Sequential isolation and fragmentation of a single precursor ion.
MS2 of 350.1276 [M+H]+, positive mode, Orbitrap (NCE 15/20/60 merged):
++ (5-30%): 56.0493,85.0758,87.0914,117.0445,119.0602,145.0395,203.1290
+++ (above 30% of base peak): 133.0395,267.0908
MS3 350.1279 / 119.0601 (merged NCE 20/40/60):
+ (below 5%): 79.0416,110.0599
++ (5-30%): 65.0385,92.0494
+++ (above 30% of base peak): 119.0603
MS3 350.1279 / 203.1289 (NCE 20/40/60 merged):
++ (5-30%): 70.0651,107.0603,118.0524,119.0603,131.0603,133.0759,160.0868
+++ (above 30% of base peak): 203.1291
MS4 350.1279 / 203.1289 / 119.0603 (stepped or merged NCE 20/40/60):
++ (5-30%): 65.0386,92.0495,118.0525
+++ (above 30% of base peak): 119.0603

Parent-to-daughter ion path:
C15H20N5O3S+, minus C8H13N3O3S gives C7H7N2+
formula	C15H19N5O3S
smiles	N1(C(=O)NCC=C)CCN(S(=O)(=O)c2c[nH]c3ncccc23)CC1
